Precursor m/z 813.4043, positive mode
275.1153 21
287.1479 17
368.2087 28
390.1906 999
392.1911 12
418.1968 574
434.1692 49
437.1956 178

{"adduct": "[2M+Na]+", "formula": "C20H25N7O2", "smiles": "CC(C)c1nc(C2CCN(C(=O)C(C)n3nnc(-c4ccccc4)n3)CC2)no1", "name": "2-(5-phenyl-2H-1,2,3,4-tetrazol-2-yl)-1-{4-[5-(propan-2-yl)-1,2,4-oxadiazol-3-yl]piperidin-1-yl}propan-1-one", "instrument": "Bruker timsTOF Pro 2", "collision_energy": "40 eV", "ccs": "278.0"}
